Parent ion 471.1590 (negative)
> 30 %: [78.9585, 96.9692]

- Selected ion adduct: [M-H]-
- Molecule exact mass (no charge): 472.1662
- Candidate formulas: C22H30FO8P (+0.1 ppm), C13H24F3N10O4P (-1.9 ppm), C15H29ClN6O9 (-4.6 ppm), C21H29ClF4O5 (+4.9 ppm); 159 CHNOPSFCl formulas within 5 ppm
- Which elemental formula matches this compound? C22H30FO8P
- Identify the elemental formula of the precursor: C22H29FO8P-
- Compound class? Pregnane steroids
- Give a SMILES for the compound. C12(F)C(O)CC3(C)C(CC(C)C3(O)C(=O)COP(=O)(O)O)C1CCC1=CC(=O)C=CC12C
- What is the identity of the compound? dexamethasone phosphate
- Instrument: Orbitrap ID-X
- Collision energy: NCE 60
